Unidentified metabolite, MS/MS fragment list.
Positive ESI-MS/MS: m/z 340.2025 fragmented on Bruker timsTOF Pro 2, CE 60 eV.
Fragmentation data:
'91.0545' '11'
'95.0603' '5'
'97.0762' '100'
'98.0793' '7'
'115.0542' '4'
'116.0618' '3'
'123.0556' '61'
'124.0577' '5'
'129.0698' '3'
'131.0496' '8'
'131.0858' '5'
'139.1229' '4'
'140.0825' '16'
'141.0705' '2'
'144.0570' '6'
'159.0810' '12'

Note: [M+H]+ assumed; M = 340.2025 - 1.0073 = 339.1952 Da.
Filtering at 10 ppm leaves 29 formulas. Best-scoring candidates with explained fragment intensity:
C20H25N3O2 +1.6 ppm, 95%
C17H26FN3O3 -1.8 ppm, 95%
C13H22FN9O +6.2 ppm, 95%
C17H29N3O2S -8.3 ppm, 94%
Parsimony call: C20H25N3O2 (+1.6 ppm, RDBE 10) beats C17H26FN3O3, which covers the fragments equally but needs more heteroatom kinds.
The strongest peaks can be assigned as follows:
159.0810 C11H11O+, loss of C9H15N3O
144.0570 C8H6N3+, loss of C12H20O2
140.0825 C6H10N3O+, loss of C14H16O
131.0496 C9H7O+, loss of C11H19N3O
123.0556 C6H7N2O+, loss of C14H19NO
97.0762 C5H9N2+, loss of C15H17NO2
91.0545 C7H7+, loss of C13H19N3O2
Identified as 3,5-dimethyl-N-[(1R)-1-(3-methyl-1-benzofuran-2-yl)ethyl]-1-propyl-1H-pyrazole-4-carboxamide (C20H25N3O2); SMILES: CCCn1nc(C)c(C(=O)NC(C)c2oc3ccccc3c2C)c1C
